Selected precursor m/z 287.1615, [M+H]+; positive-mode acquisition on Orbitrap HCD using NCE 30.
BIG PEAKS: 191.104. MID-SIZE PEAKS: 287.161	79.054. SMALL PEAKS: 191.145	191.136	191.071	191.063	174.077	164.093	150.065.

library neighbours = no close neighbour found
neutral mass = 286.1542
candidate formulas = C14H18N6O (+0.1 ppm), C11H19FN6O2 (-3.9 ppm), C13H22N2O5 (+4.7 ppm); 9 CHNOPSFCl formulas within 5 ppm
formula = C14H18N6O
fragments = 191.104 C8H11N6+, 79.054 C6H7+
name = abacavir
smiles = Nc1nc(NC2CC2)c2ncn(C3C=CC(CO)C3)c2n1
